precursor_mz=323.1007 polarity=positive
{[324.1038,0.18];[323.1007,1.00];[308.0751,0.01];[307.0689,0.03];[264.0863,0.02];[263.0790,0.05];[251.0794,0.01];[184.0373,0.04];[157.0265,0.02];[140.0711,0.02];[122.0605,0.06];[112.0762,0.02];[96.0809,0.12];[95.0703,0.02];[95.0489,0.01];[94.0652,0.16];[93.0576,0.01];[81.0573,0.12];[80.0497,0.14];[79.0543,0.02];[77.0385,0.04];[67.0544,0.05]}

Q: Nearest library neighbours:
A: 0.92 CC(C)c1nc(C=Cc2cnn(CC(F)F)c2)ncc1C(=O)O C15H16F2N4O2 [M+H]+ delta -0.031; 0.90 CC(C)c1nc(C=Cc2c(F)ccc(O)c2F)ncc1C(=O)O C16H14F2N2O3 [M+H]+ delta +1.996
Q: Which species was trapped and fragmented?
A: [M+H]+
Q: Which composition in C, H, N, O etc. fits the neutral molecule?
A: C16H13F3N2O2
Q: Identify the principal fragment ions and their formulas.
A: 263.0790 C14H10F3N2+, 77.0385 C6H5+
Q: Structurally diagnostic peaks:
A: 77.0385 = phenyl
Q: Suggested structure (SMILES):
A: CC(C)c1nc(C=Cc2cc(F)c(F)c(F)c2)ncc1C(=O)O
Q: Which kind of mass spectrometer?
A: Bruker timsTOF Pro 2
Q: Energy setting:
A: 20/40/60 eV combined
Q: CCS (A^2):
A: 178.0
